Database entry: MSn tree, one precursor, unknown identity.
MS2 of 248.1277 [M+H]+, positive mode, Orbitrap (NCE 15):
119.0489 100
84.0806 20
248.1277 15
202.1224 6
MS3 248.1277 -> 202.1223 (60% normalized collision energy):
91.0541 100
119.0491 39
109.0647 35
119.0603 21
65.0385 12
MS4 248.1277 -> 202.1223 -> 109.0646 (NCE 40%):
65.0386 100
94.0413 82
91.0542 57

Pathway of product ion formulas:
C14H18NO3+ -(CH2O2)-> C13H16NO+
Q: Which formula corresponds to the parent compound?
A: C14H17NO3
Q: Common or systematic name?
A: 1-(4-METHYLBENZOYL)PIPERIDINE-2-CARBOXYLIC ACID
Q: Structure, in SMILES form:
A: Cc1ccc(C(=O)N2CCCCC2C(=O)O)cc1
